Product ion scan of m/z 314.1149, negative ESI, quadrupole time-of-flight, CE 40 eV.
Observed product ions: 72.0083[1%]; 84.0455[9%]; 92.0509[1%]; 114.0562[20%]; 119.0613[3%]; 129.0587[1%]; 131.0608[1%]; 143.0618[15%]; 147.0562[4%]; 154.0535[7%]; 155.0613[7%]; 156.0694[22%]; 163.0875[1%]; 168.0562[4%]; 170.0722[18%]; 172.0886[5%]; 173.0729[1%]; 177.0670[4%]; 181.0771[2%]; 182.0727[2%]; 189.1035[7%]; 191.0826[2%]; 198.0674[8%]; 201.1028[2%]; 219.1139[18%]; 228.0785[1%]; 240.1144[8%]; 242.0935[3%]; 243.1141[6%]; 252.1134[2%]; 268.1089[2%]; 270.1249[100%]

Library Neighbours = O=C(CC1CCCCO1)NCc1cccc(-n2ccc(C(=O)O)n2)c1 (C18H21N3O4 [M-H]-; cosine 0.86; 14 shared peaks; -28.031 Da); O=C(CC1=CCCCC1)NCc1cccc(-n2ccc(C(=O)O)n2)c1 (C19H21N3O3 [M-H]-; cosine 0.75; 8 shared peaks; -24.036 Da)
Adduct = [M-H]-
Candidate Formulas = C16H17N3O4 (+0.9 ppm), C12H21F3NO3P (+3.4 ppm), C17H13N7 (-3.4 ppm); 44 CHNOPSFCl formulas within 10 ppm
Formula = C16H17N3O4
Smiles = O=C(O)c1ccn(-c2cccc(CNC(=O)C3CCCO3)c2)n1
Name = 1-[3-({[(2S)-oxolan-2-yl]formamido}methyl)phenyl]-1H-pyrazole-3-carboxylic acid
